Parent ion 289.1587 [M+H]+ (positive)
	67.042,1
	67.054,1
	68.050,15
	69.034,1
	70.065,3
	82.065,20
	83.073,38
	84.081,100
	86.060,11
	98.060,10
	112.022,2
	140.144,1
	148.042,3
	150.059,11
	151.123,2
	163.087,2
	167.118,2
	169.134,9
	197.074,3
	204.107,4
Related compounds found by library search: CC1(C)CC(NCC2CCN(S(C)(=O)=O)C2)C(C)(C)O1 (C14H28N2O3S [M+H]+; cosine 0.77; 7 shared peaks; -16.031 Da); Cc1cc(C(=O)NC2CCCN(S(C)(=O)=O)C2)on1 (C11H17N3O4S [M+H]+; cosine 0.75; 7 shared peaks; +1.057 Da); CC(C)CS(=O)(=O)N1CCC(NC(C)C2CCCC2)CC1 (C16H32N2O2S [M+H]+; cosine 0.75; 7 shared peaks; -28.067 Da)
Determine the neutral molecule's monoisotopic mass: 288.1508
Which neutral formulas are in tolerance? C13H22ClFN4 (-1.0 ppm), C13H24N2O3S (+2.3 ppm), C18H21FO2 (-3.9 ppm), C16H20F4 (+4.5 ppm), C14H17FN6 (+5.4 ppm); 17 CHNOPSFCl formulas within 10 ppm
What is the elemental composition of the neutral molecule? C13H24N2O3S
Formula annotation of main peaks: 86.060 C4H8NO+, 84.081 C5H10N+, 83.073 C5H9N+, 82.065 C5H8N+, 68.050 C4H6N+
Structure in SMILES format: CCCCS(=O)(=O)N1CCCC(N2CCCC2=O)C1
Record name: 1-[1-(butane-1-sulfonyl)piperidin-3-yl]pyrrolidin-2-one
MS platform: Bruker timsTOF Pro 2
Collision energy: 40 eV
Collision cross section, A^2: 164.0
